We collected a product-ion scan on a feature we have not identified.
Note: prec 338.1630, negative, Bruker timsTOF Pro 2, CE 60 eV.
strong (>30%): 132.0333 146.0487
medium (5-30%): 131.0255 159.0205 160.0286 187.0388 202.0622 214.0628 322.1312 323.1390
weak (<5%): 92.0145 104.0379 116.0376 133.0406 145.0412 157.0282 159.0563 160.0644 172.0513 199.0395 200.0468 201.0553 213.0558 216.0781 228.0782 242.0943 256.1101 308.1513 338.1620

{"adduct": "[M-H]-", "neutral_losses": "CH3 (a methyl radical) to 323.1390", "formula": "C18H21N5O2", "smiles": "Cn1nccc1C1CCN(C(=O)c2ccc3c(c2)[nH]c(=O)n3C)CC1"}
